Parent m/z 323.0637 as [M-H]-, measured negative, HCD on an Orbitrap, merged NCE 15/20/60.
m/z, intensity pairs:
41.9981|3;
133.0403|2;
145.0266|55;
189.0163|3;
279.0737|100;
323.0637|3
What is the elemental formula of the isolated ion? C15H10F3N2O3-. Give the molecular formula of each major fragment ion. 279.0737 C14H10F3N2O-, 145.0266 C7H4F3-, 41.9981 CNO-. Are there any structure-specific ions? 41.9981 = cyanate. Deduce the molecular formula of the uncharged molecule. C15H11F3N2O3. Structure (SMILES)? Cc1cccc(NC(=O)c2ccc(C(F)(F)F)cc2C(=O)O)n1.
